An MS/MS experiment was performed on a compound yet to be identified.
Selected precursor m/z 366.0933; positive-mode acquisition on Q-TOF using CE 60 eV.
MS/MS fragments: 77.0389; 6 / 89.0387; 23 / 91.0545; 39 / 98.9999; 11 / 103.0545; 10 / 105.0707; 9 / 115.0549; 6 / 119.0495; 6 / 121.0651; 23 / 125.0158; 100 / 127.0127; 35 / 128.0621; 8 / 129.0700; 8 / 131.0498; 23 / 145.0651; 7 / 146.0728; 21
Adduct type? [M+H]+
Best-matching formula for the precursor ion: C18H21ClNO3S+
From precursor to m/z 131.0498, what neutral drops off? C9H14ClNO2S
Neutral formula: C18H20ClNO3S
Unsaturation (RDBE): 9
Functional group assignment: methoxy; sulfonamide; benzene ring; pyrrolidine; aryl chloride
Give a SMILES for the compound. c1cc(Cl)cc(S(=O)(=O)N2CCC(c3ccccc3OC)C2)c1C
